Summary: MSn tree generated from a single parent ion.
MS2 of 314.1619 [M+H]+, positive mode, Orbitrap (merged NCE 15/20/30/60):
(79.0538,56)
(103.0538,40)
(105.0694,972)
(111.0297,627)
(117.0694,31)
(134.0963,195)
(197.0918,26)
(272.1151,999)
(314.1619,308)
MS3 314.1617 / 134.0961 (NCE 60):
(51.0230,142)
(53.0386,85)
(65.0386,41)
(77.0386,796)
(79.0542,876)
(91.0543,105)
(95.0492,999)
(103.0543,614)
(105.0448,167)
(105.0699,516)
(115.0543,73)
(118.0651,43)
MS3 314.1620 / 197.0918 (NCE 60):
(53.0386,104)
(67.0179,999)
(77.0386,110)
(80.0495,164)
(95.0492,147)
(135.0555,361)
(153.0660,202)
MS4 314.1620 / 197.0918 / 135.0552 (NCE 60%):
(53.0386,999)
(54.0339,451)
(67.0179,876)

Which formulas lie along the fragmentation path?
C16H20N5O2+, minus C7H8N4O2 gives C9H12N+
C16H20N5O2+, minus C9H9 gives C7H11N5O2+
- what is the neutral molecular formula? C16H19N5O2
- Give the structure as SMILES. CC(C)n1ncnc1N1C(=O)CN(CCc2ccccc2)C1=O
- Library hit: 1-(2-phenylethyl)-3-[1-(propan-2-yl)-1H-1,2,4-triazol-5-yl]imidazolidine-2,4-dione
